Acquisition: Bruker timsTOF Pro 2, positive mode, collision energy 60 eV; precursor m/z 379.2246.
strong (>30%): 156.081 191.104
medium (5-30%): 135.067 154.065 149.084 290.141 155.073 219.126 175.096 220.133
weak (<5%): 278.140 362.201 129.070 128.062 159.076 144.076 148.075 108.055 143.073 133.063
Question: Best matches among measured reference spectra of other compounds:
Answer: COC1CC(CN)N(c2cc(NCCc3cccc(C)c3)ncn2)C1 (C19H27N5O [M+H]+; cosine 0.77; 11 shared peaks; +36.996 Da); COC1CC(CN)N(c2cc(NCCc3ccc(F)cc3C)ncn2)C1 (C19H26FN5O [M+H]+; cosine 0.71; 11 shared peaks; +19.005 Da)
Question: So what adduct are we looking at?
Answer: [M+H]+
Question: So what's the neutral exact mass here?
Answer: 378.2168
Question: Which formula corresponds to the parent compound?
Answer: C21H26N6O
Question: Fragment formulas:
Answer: 156.081 C11H10N+; 154.065 C11H8N+; 135.067 C6H7N4+
Question: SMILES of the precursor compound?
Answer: COC1CC(CN)N(c2cc(NCCc3ccc4ncccc4c3)ncn2)C1
Question: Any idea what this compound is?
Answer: 6-[(2S,4S)-2-(aminomethyl)-4-methoxypyrrolidin-1-yl]-N-[2-(quinolin-6-yl)ethyl]pyrimidin-4-amine
